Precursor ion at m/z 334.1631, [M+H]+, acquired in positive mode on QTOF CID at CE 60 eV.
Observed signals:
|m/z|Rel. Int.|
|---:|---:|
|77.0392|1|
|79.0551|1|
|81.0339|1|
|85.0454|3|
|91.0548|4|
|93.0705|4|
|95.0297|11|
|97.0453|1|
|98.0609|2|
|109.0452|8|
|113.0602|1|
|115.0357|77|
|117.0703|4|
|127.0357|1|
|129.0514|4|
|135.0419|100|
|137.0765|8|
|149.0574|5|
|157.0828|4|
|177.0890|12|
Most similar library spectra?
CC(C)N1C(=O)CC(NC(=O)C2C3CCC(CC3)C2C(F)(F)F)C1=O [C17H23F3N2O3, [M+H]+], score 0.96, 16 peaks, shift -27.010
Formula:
C16H22F3NO3
Product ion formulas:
177.0890 C9H12F3+; 157.0828 C9H11F2+; 149.0574 C7H8F3+; 137.0765 C9H10F+; 135.0419 C6H6F3+; 129.0514 C7H7F2+; 117.0703 C9H9+; 115.0357 C6H5F2+
Rings/DBs:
5
List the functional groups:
ester, amide, methoxy, trifluoromethyl
Best-matching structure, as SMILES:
C12CCC(CC1)C(C(=O)NCC1(C(=O)OC)CC1)C2C(F)(F)F
